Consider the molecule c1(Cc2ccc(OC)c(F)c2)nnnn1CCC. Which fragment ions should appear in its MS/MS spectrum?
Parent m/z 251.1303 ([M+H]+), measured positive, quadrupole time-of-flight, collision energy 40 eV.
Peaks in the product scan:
<pre>
139.0559 ... 100 = C8H8FO+
77.0387 ... 6 = C6H5+
105.0340 ... 6 = C7H5O+
109.0453 ... 2 = C7H6F+
96.0373 ... 2 = C6H5F+
</pre>
CCS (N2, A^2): 157.4
